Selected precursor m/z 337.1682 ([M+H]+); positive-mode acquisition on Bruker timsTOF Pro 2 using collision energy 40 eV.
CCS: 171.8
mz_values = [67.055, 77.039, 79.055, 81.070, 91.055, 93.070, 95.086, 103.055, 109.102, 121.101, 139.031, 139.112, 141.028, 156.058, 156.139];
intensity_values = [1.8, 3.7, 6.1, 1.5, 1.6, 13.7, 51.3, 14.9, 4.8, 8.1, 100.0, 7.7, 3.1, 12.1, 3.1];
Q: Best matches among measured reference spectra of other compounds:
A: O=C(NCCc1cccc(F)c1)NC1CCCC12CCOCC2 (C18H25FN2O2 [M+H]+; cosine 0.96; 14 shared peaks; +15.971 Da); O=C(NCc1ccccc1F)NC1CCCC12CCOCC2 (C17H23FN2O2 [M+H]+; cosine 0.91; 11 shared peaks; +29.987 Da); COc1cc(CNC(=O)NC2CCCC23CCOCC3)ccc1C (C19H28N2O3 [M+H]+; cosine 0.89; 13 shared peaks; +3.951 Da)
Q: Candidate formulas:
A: C18H25ClN2O2 (+1.4 ppm), C16H21F5N2 (-4.7 ppm), C11H22ClFN8O (+6.0 ppm), C11H19F3N8O (-7.3 ppm), C15H29ClN2O2S (-8.6 ppm); 42 CHNOPSFCl formulas within 10 ppm
Q: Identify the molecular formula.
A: C18H25ClN2O2
Q: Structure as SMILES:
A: c1(Cl)cccc(CCNC(=O)NC2CCCC23CCOCC3)c1
